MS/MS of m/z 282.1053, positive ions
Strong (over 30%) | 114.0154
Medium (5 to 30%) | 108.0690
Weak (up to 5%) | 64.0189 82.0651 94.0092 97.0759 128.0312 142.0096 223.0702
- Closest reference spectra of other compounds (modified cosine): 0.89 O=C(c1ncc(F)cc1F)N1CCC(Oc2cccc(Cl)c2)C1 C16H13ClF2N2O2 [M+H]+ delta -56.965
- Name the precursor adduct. [M+H-CH3OH]+
- Suggest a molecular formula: C14H17F2N3O3
- Can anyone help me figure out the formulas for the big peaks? 114.0154 C5H2F2N+; 94.0092 C5HFN+; 82.0651 C5H8N+
- Structure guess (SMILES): CNC(=O)C1(COC)CCCN1C(=O)c1ncc(F)cc1F
- Instrument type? Bruker timsTOF Pro 2
- Which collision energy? 60 eV
- Collision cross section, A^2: 156.2
